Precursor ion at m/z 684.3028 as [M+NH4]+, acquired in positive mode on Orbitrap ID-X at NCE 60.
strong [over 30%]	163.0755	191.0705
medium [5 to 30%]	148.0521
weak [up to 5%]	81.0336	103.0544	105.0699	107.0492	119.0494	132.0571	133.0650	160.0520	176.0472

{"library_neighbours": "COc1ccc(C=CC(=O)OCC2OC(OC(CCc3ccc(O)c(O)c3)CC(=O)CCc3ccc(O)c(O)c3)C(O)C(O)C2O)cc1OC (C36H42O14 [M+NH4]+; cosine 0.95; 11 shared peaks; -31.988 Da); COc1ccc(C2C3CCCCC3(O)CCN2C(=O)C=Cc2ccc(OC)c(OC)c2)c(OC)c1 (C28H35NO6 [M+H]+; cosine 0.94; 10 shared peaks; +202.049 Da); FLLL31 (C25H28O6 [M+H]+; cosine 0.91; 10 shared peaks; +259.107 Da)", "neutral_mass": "666.2676", "formula": "C36H42O12", "fragments": "191.0705 C11H11O3+, 163.0755 C10H11O2+, 148.0521 C9H8O2+, 133.0650 C9H9O+, 107.0492 C7H7O+", "diagnostic_ions": "107.0492 = hydroxybenzyl", "rdbe": "16", "class": "Diarylheptanoids / Linear diarylheptanoids", "smiles": "COc1ccc(C=CC(=O)OCC2OC(OC(CCc3ccc(O)cc3)CC(=O)CCc3ccc(O)cc3)C(O)C(O)C2O)cc1OC"}
